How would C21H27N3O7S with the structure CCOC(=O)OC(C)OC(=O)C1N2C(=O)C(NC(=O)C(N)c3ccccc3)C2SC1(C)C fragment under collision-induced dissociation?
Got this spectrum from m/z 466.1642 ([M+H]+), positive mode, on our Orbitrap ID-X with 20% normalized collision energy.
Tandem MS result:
Large at m/z 114.0373 [C5H8NS+]	160.0428 [C6H10NO2S+]	186.0585 [C8H12NO2S+]	202.0977 [C11H12N3O+]	232.0641 [C9H14NO4S+]	276.0902 [C11H18NO5S+].
Medium at m/z 45.0336 [C2H5O+]	106.0651 [C7H8N+]	174.0554 [C10H8NO2+]	188.0742 [C8H14NO2S+].
Small at m/z 304.1115 [C15H18N3O2S+].
